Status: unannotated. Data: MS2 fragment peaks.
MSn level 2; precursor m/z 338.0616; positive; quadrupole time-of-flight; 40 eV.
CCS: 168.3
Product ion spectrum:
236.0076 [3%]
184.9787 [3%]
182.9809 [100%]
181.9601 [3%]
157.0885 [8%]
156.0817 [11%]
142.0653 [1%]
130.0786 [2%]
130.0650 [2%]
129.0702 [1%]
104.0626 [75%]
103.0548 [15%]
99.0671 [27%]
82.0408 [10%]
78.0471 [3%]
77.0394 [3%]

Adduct [M+H]+ -> M = 338.0616 - 1.0073 = 337.0543 Da
Elemental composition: C13H16BrN5O, +1.5 ppm, RDBE 8.
Candidate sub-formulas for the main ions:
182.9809 C8H8Br+, loss of C5H9N5O
104.0626 C8H8+, loss of C5H9BrN5O
103.0548 C8H7+, loss of C5H10BrN5O
99.0671 C3H7N4+, loss of C10H10BrNO
82.0408 C3H4N3+, loss of C10H13BrN2O
Identified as CNC(=O)NCc1cn(C(C)c2ccccc2Br)nn1 (molecular formula C13H16BrN5O).
